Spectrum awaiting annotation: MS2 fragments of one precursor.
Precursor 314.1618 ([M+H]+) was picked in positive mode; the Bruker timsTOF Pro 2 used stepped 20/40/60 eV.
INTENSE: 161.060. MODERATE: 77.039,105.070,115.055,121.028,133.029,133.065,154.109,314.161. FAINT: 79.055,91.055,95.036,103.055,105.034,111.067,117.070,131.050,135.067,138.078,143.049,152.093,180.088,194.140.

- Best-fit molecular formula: C16H19N5O2
- Which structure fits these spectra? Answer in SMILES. C=CCOc1ccccc1C(=O)N1CCN(c2nc[nH]n2)CC1
